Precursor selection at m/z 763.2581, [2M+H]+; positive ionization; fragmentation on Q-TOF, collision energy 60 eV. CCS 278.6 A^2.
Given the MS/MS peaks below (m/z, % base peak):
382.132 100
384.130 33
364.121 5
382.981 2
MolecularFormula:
C21H20ClN3O2
Main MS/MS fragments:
382.132 C21H21ClN3O2+; 364.121 C21H19ClN3O+
Unsaturation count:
13
Functional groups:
amide, benzene ring, imidazole, aryl chloride
Give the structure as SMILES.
O=C(Nc1ccc2[nH]c(C3CCCO3)nc2c1)C1CC1c1ccccc1Cl
